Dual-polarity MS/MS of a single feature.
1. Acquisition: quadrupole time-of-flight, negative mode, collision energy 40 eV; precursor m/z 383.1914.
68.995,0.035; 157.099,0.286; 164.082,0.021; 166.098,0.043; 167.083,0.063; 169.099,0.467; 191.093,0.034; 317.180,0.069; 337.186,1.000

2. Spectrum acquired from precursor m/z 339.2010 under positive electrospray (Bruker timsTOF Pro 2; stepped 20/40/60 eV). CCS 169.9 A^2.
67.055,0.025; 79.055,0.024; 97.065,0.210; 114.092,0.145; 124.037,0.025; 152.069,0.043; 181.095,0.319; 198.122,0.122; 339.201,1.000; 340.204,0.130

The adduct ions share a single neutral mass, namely 338.1932 from 383.1914 as [M+HCOO]-, 338.1937 from 339.2010 as [M+H]+.
1. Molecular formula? C14H25F3N4O2
2. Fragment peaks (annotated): from the [M+H]+ precursor, 198.122 C7H15F3N3+, 181.095 C7H12F3N2+, 152.069 C6H9F3N+, 114.092 C6H12NO+, 97.065 C6H9O+
3. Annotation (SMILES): NC(C(=O)NCC(N1CCNCC1)C(F)(F)F)C1CCOCC1
